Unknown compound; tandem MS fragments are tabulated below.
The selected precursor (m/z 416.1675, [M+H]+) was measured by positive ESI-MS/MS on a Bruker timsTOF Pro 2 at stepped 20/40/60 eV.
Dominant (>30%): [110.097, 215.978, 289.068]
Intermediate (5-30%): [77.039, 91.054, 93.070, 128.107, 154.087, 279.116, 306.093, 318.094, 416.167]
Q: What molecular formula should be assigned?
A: C18H29N3O4S2
Q: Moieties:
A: sulfonamide, urea, piperidine, thiophene
Q: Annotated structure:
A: CCN(CC)S(=O)(=O)c1ccc(CCNC(=O)N2CCC3(CCO3)CC2)s1
